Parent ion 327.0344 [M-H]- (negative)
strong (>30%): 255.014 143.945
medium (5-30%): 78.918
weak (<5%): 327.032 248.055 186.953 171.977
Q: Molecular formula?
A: C13H17BrN2O3
Q: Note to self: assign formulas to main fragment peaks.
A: 255.014 C10H12BrN2O-, 143.945 C4H3BrN-, 78.918 Br-
Q: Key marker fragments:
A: 78.918 = bromide
Q: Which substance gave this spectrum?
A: 1-(4-bromo-1-ethyl-1H-pyrrole-2-carbonyl)piperidine-4-carboxylic acid
Q: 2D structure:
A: CCn1cc(Br)cc1C(=O)N1CCC(C(=O)O)CC1
Q: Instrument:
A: Bruker timsTOF Pro 2
Q: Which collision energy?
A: 40 eV
Q: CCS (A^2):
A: 184.2
